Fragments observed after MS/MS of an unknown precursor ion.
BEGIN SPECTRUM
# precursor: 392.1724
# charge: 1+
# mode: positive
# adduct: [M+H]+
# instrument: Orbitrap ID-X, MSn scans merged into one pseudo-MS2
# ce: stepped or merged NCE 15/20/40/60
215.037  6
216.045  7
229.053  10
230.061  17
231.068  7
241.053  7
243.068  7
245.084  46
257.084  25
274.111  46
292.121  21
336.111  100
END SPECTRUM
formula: C20H26ClN3O3
smiles: CC(C)(C)OC(=O)N1CCC(C(C)(O)c2ccc3cnc(Cl)cc3n2)CC1
